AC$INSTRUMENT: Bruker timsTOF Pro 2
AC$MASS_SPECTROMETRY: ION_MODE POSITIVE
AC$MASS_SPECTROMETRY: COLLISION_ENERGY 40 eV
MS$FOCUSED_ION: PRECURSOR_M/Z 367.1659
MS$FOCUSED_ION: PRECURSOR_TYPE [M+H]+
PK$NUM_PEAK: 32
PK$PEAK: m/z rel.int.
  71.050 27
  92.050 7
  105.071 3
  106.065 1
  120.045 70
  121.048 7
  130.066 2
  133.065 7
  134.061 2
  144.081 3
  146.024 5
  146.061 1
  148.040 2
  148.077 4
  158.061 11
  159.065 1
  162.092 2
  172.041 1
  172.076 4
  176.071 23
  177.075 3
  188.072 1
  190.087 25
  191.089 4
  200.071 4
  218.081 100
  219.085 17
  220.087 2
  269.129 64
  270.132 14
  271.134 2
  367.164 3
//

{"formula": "C21H22N2O4", "smiles": "O=C(Nc1cccc(C(=O)N2CCc3ccc(O)cc3C2)c1)C1CCCO1"}
